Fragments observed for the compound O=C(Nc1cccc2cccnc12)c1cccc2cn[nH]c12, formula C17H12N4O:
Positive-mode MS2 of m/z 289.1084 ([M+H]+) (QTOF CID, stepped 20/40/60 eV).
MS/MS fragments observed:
**≤ 5 %** 242.0839, 243.0899
**5–30 %** 271.0983 [C17H11N4+], 289.1089 [C17H13N4O+]
**> 30 %** 90.0341, 117.0450 [C7H5N2+], 145.0400 [C8H5N2O+]
